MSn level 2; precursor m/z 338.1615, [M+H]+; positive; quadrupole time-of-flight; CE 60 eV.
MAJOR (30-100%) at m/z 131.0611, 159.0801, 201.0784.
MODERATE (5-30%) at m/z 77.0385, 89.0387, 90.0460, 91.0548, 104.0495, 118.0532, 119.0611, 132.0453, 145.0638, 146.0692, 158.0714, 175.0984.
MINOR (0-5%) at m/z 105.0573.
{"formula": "C18H19N5O2", "groups": "methoxy, urea, benzene ring", "smiles": "COc1ccccc1CNC(=O)NCc1ccc(-n2cncn2)cc1", "name": "3-[(2-methoxyphenyl)methyl]-1-{[4-(1H-1,2,4-triazol-1-yl)phenyl]methyl}urea"}
